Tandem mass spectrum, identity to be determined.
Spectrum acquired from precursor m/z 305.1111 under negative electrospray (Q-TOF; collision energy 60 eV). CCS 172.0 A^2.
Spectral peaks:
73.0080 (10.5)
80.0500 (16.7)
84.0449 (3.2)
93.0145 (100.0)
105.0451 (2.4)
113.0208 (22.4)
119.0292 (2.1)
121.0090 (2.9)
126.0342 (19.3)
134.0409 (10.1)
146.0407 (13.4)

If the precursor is [M-H]-, then M = 305.1111 + 1.0073 = 306.1184 Da.
The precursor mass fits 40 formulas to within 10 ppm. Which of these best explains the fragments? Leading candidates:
C11H22N4O2S2 -0.1 ppm, 93%
C16H16F2N2O2 +1.3 ppm, 100%
C16H19FN2OS -6.0 ppm, 100%
C11H19FN4O3S +7.1 ppm, 100%
Coverage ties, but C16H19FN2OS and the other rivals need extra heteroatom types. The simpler C16H16F2N2O2 is right (+1.3 ppm; RDBE 9).
Annotated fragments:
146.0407 C9H5FN-, loss of C7H10FNO2
113.0208 C6H3F2-, loss of C10H12N2O2
93.0145 C6H2F-, loss of C10H13FN2O2
80.0500 C5H6N-, loss of C11H9F2NO2
73.0080 C6H-, loss of C10H14F2N2O2
Matched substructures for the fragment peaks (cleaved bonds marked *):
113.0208 *c1ccc(F)cc1F
80.0500 *c1cc[nH]c1C
Structure: Cc1[nH]ccc1C(=O)N1CCOC(c2ccc(F)cc2F)C1 (C16H16F2N2O2).
